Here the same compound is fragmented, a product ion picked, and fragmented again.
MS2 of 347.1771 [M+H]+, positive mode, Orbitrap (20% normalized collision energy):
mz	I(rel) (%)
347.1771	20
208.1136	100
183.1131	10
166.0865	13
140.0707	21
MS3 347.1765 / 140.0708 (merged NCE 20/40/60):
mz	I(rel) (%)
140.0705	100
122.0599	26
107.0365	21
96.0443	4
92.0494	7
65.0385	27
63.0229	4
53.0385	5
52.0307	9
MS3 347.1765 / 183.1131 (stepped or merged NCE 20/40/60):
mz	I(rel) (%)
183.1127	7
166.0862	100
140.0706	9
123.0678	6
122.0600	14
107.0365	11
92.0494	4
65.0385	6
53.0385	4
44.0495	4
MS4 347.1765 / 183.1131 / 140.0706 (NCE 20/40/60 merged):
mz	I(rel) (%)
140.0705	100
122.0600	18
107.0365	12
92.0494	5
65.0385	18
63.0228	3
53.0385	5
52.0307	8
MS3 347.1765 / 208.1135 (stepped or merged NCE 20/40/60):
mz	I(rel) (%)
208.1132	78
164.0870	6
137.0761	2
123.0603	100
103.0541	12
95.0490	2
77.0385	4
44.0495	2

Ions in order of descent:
C19H24FN2O3+, minus C12H14FNO gives C7H10NO2+
C19H24FN2O3+, minus C10H9FO gives C9H15N2O2+, minus C2H5N gives C7H10NO2+
C19H24FN2O3+, minus C7H9NO2 gives C12H15FNO+
{"formula": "C19H23FN2O3", "smiles": "COc1cc(C)n(CCNC(=O)CCc2ccc(F)c(C)c2)c(=O)c1"}
